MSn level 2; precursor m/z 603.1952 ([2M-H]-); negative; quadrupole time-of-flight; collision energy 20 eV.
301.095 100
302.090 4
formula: C14H14N4O4
